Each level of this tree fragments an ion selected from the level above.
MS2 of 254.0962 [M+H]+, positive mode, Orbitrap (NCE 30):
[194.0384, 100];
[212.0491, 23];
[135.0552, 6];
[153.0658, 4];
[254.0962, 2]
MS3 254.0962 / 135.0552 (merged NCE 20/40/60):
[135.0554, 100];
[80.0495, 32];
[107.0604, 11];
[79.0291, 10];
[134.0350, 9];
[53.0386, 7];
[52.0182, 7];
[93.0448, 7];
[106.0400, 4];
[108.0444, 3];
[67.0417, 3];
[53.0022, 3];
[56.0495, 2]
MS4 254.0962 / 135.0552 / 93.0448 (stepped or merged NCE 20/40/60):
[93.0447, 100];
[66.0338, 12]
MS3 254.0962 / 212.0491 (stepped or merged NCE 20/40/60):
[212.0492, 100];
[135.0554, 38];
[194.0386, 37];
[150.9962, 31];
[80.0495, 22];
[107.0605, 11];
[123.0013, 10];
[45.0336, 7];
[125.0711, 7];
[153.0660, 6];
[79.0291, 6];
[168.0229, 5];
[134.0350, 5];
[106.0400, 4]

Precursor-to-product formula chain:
C11H16N3O2S+, minus C3H6 gives C8H10N3O2S+
1. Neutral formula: C11H15N3O2S
2. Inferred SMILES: [nH]1c(=O)c2[nH]ccc2n(CCOC(C)C)c1=S
3. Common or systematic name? Verdiperstat
